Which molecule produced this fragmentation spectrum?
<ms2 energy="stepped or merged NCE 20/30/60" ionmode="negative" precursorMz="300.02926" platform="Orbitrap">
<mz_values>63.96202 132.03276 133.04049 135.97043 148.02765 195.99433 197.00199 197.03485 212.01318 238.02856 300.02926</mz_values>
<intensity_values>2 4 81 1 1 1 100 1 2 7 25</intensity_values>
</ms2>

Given [M-H]-, one obtains M = 300.02926 + 1.0073 = 301.0365 Da.
Of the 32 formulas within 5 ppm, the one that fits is C10H11N3O6S (-1.1 ppm, RDBE 7).
Fragment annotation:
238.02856 C9H8N3O3S-, loss of CH2O3
197.00199 C7H5N2O3S-, loss of C3H5NO3
133.04049 C7H5N2O-, loss of C3H5NO5S
132.03276 C7H4N2O-, loss of C3H6NO5S
Fragment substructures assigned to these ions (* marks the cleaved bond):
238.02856 *CC(*)NS(=O)(=O)c1ccc2[nH]c(=O)[nH]c2c1
197.00199 *S(=O)(=O)c1ccc2[nH]c(=O)[nH]c2c1
133.04049 *c1ccc2[nH]c(=O)[nH]c2c1
132.03276 *c1ccc2[nH]c(=O)[nH]c2c1
So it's N(C(CO)C(=O)O)S(=O)(=O)c1ccc2[nH]c(=O)[nH]c2c1, which fits C10H11N3O6S.
